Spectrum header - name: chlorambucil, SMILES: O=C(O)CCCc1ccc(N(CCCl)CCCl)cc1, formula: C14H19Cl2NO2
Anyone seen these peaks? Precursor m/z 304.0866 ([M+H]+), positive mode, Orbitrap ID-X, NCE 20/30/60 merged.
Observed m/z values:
m=46.0650 h=0.17; m=118.0649 h=0.11; m=119.0728 h=0.10; m=168.0574 h=0.71; m=174.0913 h=0.23
m=192.1017 h=0.46; m=241.0861 h=0.66; m=304.0865 h=1.00
